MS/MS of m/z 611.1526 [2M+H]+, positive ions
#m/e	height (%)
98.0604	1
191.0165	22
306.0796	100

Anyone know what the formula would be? C15H15NO4S
Write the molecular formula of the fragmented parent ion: C30H31N2O8S2+
Annotated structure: c1(-c2ccc(C)o2)ccc(C(=O)OCC2CCC(=O)N2)s1
Which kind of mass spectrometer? Bruker timsTOF Pro 2
CE: 20 eV
Collision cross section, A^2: 240.4
